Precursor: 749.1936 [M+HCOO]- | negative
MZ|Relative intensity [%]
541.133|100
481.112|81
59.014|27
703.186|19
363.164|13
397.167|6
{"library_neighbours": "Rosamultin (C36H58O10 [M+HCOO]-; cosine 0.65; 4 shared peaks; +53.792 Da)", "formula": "C33H36O17", "fragments": "703.186 C33H35O17-, 541.133 C27H25O12-, 481.112 C25H21O10-, 59.014 C2H3O2-", "neutral_losses": "CH2O2 (formic acid from the adduct) to 703.186", "class": "Phenylpropanoids and polyketides > Flavonoids > Flavonoid glycosides", "smiles": "COc1c(C2OCC(OC(C)=O)C(OC(C)=O)C2OC(C)=O)c(O)cc2oc(-c3ccc(OC4OC(CO)C(O)C(O)C4O)cc3)cc(=O)c12", "instrument": "Orbitrap ID-X", "collision_energy": "NCE 15%"}
